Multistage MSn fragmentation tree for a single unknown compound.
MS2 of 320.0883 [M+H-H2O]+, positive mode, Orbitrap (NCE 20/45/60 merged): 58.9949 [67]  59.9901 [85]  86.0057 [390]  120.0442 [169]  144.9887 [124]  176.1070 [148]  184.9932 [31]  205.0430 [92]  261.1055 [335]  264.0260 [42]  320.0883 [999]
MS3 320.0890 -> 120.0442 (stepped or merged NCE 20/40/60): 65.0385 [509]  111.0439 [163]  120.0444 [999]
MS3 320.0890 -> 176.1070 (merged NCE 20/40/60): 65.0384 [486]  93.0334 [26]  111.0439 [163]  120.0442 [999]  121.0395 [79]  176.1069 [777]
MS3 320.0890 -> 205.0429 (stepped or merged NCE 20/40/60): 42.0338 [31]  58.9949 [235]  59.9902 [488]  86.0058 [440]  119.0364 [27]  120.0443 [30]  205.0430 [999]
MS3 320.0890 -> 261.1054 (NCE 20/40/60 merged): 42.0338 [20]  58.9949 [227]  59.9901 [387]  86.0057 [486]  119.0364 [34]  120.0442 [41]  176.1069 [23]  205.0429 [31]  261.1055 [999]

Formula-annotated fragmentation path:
C15H18N3OS2+ -(C8H12N2S2)-> C7H6NO+
C15H18N3OS2+ -(C4H4N2S2)-> C11H14NO+
C15H18N3OS2+ -(C5H9NS)-> C10H9N2OS+
C15H18N3OS2+ -(CHNS)-> C14H17N2OS+
Q: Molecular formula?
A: C15H19N3O2S2
Q: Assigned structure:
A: CCCCOc1cccc(C(=O)NC(=S)NC2=NCCS2)c1
